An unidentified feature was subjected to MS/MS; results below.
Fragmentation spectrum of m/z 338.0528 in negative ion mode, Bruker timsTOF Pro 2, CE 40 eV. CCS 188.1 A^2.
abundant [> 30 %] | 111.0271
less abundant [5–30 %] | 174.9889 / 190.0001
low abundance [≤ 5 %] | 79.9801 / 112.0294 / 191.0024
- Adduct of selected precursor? [M-H]-
- Neutral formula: C15H17NO4S2
- Annotated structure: Cc1cc(S(=O)(=O)NC(Cc2ccccc2)C(=O)O)c(C)s1
